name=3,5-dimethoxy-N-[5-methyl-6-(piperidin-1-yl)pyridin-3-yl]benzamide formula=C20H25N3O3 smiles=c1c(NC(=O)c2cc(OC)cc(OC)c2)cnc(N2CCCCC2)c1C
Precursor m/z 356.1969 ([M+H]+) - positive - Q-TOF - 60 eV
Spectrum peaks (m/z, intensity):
|| n || peak_mz || Height ||
|| 1 || 77.0394 || 17 ||
|| 2 || 107.0501 || 21 ||
|| 3 || 122.0370 || 78 ||
|| 4 || 123.0443 || 34 ||
|| 5 || 137.0615 || 95 ||
|| 6 || 151.0399 || 100 ||
|| 7 || 162.0678 || 13 ||
|| 8 || 164.0713 || 18 ||
|| 9 || 165.0558 || 99 ||
|| 10 || 213.0696 || 20 ||
|| 11 || 268.1085 || 17 ||
|| 12 || 271.1085 || 30 ||
|| 13 || 296.1044 || 12 ||
|| 14 || 296.1410 || 22 ||
|| 15 || 298.1199 || 18 ||
|| 16 || 298.1562 || 20 ||
|| 17 || 300.1354 || 18 ||
|| 18 || 310.1192 || 36 ||
|| 19 || 312.1357 || 27 ||
|| 20 || 326.1515 || 30 ||
CCS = 198.0
